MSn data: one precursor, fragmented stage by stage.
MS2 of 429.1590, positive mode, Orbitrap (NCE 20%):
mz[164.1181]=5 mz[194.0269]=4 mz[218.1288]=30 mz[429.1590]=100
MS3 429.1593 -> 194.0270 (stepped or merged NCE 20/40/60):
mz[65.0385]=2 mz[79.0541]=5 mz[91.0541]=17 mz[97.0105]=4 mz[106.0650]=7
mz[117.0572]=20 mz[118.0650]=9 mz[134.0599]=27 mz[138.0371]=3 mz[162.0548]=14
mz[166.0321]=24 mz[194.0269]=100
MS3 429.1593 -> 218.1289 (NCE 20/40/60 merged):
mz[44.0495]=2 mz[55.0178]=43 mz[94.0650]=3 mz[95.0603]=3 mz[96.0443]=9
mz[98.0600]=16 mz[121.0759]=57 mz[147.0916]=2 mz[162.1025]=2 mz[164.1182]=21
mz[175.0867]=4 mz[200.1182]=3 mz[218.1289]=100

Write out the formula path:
C21H25N4O4S+ -(C12H17N3O2)-> C9H8NO2S+
C21H25N4O4S+ -(C9H9NO3S)-> C12H16N3O+
Determine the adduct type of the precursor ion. [M+H]+. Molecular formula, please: C21H24N4O4S. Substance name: 1-METHYL-5-{3-OXO-3-[4-(PYRIDIN-2-YL)PIPERAZIN-1-YL]PROPANESULFONYL}-2,3-DIHYDRO-1H-INDOL-2-ONE. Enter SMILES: CN1C(=O)Cc2cc(S(=O)(=O)CCC(=O)N3CCN(c4ccccn4)CC3)ccc21.
